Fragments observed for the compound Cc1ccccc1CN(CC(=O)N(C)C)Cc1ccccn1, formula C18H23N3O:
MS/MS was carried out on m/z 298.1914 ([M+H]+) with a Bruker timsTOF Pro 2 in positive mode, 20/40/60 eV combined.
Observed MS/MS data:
strong (>30%): 105.071 225.140
medium (5-30%): 77.040 79.055 103.055 298.192
weak (<5%): 92.050 119.061
Collision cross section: 166.4
